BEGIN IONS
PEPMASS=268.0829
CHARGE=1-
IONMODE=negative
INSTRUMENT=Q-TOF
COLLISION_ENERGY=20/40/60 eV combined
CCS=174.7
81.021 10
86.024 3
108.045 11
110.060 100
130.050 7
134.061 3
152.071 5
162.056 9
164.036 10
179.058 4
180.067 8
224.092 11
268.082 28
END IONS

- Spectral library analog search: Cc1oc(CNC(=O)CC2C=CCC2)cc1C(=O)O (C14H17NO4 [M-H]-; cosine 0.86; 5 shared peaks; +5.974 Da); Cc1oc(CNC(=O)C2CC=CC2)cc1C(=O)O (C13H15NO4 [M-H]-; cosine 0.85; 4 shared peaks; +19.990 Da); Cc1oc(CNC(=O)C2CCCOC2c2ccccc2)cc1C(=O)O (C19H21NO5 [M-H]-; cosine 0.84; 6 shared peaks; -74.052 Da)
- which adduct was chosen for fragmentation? [M-H]-
- What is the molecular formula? C12H15NO6
- Identify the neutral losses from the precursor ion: CO2 (carbon dioxide) to 224.092
- Structural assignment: Cc1oc(CNC(=O)C2COCCO2)cc1C(=O)O
